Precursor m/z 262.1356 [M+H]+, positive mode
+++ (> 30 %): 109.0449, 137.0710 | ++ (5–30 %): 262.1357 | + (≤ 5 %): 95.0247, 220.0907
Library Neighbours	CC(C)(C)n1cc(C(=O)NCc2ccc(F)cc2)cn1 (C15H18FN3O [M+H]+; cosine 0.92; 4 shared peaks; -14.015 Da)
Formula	C14H16FN3O
Fragments	137.0710 C7H9N2O+; 109.0449 C7H6F+; 95.0247 C4H3N2O+
Groups	amide, benzene ring, pyrazole, aryl fluoride
Smiles	CC(C)n1cc(C(=O)NCc2ccc(F)cc2)cn1
Instrument	Bruker timsTOF Pro 2
Collision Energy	20 eV
Ccs	165.3
